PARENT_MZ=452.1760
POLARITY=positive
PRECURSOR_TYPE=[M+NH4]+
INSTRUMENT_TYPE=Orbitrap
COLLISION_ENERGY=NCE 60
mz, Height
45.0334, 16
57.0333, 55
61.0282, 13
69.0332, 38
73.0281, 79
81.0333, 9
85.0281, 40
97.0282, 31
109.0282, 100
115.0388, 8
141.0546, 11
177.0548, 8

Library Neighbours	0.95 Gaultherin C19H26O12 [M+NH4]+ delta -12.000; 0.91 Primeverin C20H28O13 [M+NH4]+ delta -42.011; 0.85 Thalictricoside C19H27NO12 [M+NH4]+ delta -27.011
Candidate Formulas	C13H31N4O6PS2 (-0.2 ppm), C18H26O12 (-0.6 ppm), C14H26Cl2F2N6O3 (+2.4 ppm), C16H30F3N2O2PS2 (-3.8 ppm), C16H16F6N8 (+4.5 ppm); 116 CHNOPSFCl formulas within 5 ppm
Formula	C18H26O12
Fragments	109.0282 C6H5O2+, 73.0281 C3H5O2+, 57.0333 C3H5O+
Class	Carbohydrates and carbohydrate conjugates
Name	2-(4-Hydroxy-3-methoxyphenoxy)-6-[(3,4,5-trihydroxyoxan-2-yl)oxymethyl]oxane-3,4,5-triol
Smiles	COc1cc(OC2OC(COC3OCC(O)C(O)C3O)C(O)C(O)C2O)ccc1O
